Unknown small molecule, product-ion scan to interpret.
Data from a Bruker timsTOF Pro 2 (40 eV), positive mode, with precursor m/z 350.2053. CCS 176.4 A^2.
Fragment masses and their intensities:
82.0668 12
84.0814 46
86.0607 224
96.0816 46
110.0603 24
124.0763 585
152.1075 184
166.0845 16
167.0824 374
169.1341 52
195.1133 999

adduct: [M+H]+
formula: C16H26F3N3O2
groups: lactam; urea; piperidine; trifluoromethyl
smiles: C(F)(F)(F)C(NC(=O)N1CCC(N2CCCC2=O)CC1)C(C)CC
